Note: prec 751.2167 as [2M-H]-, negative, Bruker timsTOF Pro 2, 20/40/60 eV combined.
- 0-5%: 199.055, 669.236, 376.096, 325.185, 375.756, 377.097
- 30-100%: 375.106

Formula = C16H17FN6O2S
Precursor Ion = C32H33F2N12O4S2-
